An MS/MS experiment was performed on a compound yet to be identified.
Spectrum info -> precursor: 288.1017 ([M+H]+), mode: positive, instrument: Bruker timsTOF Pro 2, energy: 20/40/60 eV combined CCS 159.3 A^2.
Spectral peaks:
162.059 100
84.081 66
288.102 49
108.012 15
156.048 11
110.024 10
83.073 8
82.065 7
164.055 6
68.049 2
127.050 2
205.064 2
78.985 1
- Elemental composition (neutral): C11H17N3O4S
- Does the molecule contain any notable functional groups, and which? amide; sulfonamide; piperidine
- 2D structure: c1c(C(=O)NC2CCCN(S(C)(=O)=O)C2)noc1C
